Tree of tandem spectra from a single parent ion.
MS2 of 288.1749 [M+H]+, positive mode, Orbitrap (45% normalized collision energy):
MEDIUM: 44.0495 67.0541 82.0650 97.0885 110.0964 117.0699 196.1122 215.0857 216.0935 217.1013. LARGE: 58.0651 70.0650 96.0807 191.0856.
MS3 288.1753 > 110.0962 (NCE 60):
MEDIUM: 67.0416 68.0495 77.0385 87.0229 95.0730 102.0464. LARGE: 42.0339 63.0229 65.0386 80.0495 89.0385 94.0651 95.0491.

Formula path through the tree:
C21H22N+ -(C14H10)-> C7H12N+
- Elemental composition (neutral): C21H21N
- What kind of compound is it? Benzenoids > Dibenzocycloheptenes
- Compound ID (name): Cyproheptadine
- Report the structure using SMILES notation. CN1CCC(=C2c3ccccc3C=Cc3ccccc32)CC1
